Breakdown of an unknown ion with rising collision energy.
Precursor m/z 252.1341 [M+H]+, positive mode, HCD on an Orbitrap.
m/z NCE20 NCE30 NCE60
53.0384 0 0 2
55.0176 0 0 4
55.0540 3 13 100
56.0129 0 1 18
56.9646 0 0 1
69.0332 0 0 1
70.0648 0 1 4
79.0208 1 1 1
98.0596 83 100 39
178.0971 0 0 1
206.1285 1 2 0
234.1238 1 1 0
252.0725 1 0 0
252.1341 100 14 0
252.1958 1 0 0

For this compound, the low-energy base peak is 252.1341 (C12H18N3O3+) and the high-energy base peak is 55.0540 (C4H7+).
Q: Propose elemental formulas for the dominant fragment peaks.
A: 98.0596 C5H8NO+; 56.0129 C2H2NO+; 55.0540 C4H7+
Q: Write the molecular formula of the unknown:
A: C12H17N3O3
Q: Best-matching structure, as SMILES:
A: O=C(c1nnc(C2CCOCC2)o1)N1CCCC1
